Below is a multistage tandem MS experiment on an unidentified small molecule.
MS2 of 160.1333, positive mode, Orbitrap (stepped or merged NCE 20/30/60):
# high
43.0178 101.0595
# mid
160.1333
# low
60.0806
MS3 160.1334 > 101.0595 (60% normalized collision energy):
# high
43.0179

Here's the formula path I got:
C8H18NO2+ -(C3H9N)-> C5H9O2+
Ion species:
[M]+
Identify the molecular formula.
C8H18NO2+
Chemotaxonomic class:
Organic nitrogen compounds > Organonitrogen compounds > Quaternary ammonium salts
Please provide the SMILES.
CC(=O)OC(C)C[N+](C)(C)C
Assigned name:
CAS-62-51-1
